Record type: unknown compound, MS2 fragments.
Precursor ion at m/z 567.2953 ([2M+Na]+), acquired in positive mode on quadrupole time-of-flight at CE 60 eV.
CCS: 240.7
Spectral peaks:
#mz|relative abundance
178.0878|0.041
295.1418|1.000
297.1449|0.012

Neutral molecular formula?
C16H20N2O2
Name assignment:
N-(1-ethyl-1H-indol-5-yl)-2-(oxolan-2-yl)acetamide
What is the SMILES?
CCn1ccc2cc(NC(=O)CC3CCCO3)ccc21
